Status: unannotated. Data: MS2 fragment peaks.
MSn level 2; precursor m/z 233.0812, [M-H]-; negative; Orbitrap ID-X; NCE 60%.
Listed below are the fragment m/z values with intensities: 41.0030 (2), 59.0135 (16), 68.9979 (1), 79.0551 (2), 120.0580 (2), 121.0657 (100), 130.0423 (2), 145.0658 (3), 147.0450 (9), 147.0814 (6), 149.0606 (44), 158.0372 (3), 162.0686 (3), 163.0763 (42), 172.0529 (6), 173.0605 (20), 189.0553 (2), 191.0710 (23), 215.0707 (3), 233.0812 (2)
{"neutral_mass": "234.0892", "formula": "C13H14O4", "class": "Tetralins", "smiles": "Cc1c(C(C)=O)c(O)cc2c1C(=O)CC(O)C2", "name": "GTRI-02", "main_family": "Streptomycetaceae"}
